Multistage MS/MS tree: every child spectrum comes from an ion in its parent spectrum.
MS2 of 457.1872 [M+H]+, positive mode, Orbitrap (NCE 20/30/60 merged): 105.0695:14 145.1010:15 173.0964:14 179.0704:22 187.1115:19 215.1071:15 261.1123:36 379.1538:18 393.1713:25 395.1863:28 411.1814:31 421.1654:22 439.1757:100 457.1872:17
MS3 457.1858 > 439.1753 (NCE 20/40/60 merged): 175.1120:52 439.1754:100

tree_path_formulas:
C25H29O8+ -(H2O)-> C25H27O7+
- Formula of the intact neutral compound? C25H28O8
- Based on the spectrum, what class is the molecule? Organoheterocyclic compounds > Dioxepanes > 1,4-dioxepanes
- Proposed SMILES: C=C1C2(C)CC3C4(C)OC(C5OC56C4=CC(=O)OC6(C)C)C3(C)C13C(=O)OC(C)C3(O)C2=O
